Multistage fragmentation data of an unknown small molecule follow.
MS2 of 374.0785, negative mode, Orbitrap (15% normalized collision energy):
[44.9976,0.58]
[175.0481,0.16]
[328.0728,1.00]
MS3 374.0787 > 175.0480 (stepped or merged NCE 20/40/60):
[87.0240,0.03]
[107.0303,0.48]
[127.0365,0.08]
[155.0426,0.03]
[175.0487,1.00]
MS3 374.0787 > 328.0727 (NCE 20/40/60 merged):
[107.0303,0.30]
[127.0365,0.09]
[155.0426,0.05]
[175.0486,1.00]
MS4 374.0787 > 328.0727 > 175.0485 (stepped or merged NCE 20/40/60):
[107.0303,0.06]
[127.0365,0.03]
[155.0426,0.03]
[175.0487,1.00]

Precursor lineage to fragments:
C15H15F3N3O3S- -(C8H9NO3S)-> C7H6F3N2-
C15H15F3N3O3S- -(CH2O2)-> C14H13F3N3OS- -(C7H7NOS)-> C7H6F3N2-
{"adduct": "[M+HCOO]-", "formula": "C14H14F3N3OS", "smiles": "O=C(NCCn1nc(C(F)(F)F)cc1C1CC1)c1ccsc1"}
